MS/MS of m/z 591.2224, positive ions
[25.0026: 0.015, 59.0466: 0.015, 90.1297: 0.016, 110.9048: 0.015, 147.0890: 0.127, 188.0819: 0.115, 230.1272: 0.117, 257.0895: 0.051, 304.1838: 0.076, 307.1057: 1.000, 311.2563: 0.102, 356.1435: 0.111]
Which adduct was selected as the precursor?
[2M+Na]+
Uncharged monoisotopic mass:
284.1161
What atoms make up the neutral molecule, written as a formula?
C16H16N2O3
Functional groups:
carboxylic acid; amide; benzene ring; pyridine
Compound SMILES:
O=C(NC1CCCC1C(=O)O)c1ccc2ncccc2c1
MS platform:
Bruker timsTOF Pro 2
Which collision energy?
20/40/60 eV combined
Collision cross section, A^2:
236.1
